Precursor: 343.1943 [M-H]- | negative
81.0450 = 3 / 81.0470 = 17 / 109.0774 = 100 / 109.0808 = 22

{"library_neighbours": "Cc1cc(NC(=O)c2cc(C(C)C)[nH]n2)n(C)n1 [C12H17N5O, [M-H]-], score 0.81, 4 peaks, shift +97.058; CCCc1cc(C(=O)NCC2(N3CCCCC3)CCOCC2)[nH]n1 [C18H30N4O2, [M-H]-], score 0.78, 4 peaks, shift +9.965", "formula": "C19H25FN4O", "smiles": "CC(C)c1cc(C(=O)NC2CCN(Cc3ccc(F)cc3)CC2)n[nH]1", "instrument": "Bruker timsTOF Pro 2", "collision_energy": "60 eV", "ccs": "200.1"}
